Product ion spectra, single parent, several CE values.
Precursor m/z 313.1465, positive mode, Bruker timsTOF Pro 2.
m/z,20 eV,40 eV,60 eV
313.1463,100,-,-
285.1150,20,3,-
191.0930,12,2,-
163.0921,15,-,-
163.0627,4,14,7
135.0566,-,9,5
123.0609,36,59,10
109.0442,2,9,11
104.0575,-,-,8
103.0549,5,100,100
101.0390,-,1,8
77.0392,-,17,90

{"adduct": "[M+H]+", "fragments": "285.1150 C15H14FN4O+, 191.0930 C9H11N4O+, 163.0921 C11H12F+, 163.0627 C7H7N4O+, 123.0609 C8H8F+, 109.0442 C7H6F+", "formula": "C17H17FN4O", "smiles": "Cc1noc2ncnc(N(CCc3cccc(F)c3)C3CC3)c12"}
